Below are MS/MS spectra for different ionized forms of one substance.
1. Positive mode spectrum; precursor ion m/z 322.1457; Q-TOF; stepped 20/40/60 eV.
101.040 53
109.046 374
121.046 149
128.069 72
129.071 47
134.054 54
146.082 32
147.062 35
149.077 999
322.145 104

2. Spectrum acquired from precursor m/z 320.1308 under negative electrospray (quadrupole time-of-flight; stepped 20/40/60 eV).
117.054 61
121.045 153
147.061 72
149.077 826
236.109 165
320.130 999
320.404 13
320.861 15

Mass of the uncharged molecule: 321.1384 from 322.1457 as [M+H]+, 321.1381 from 320.1308 as [M-H]-.
Composition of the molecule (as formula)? C17H20FNO4. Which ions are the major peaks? from the [M+H]+ precursor, 149.077 C10H10F+, 147.062 C10H8F+, 134.054 C9H7F+, 121.046 C8H6F+, 109.046 C7H6F+. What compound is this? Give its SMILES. O=C(O)CC1CN(C(=O)C2(c3cccc(F)c3)CCC2)CCO1.
